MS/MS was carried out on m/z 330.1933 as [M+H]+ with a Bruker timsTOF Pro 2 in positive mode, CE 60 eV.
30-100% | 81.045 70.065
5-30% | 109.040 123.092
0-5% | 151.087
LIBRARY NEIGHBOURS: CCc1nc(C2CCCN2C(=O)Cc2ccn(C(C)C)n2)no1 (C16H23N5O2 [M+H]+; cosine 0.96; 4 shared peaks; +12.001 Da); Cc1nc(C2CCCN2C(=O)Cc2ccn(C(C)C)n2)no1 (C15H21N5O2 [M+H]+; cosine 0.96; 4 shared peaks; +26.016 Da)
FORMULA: C17H23N5O2
SMILES: CC(C)n1ccc(CC(=O)N2CCCC2c2noc(C3CC3)n2)n1
NAME: 1-[2-(5-cyclopropyl-1,2,4-oxadiazol-3-yl)pyrrolidin-1-yl]-2-[1-(propan-2-yl)-1H-pyrazol-3-yl]ethan-1-one
